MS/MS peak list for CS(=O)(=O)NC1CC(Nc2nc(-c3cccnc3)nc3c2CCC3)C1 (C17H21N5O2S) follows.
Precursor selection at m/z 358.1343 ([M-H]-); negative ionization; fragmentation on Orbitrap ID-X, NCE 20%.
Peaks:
INTENSE, above 30% of base peak: 211.0990 [C12H11N4-]
MODERATE, 5-30%: 93.9965 [CH4NO2S-]; 146.0280 [C5H8NO2S-]; 358.1359 [C17H20N5O2S-]
